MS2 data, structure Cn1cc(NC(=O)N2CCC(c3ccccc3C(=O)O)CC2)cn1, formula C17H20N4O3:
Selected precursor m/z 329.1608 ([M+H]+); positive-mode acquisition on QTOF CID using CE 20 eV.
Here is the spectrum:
m/z 117.0706 intensité 10 [C9H9+]; m/z 124.0512 intensité 38 [C5H6N3O+]; m/z 143.0862 intensité 17 [C11H11+]; m/z 159.0803 intensité 2 [C11H11O+]; m/z 170.0967 intensité 2 [C12H12N+]; m/z 171.0808 intensité 6 [C12H11O+];
m/z 188.1075 intensité 60 [C12H14NO+]; m/z 206.1181 intensité 97 [C12H16NO2+]; m/z 214.0872 intensité 5 [C13H12NO2+]; m/z 232.0975 intensité 24 [C13H14NO3+]; m/z 329.1616 intensité 100 [C17H21N4O3+]
Collision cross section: 183.1
